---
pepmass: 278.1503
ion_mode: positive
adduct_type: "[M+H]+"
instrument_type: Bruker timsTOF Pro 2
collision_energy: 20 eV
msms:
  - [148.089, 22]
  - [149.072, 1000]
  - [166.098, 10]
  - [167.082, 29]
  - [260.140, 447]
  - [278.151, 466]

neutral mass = 277.1426
formula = C14H19N3O3
groups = carboxylic acid; amide; pyrazole
smiles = O=C(NC1CCC(C(=O)O)C1)c1n[nH]c2c1CCCC2
name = 3-(4,5,6,7-tetrahydro-1H-indazole-3-amido)cyclopentane-1-carboxylic acid
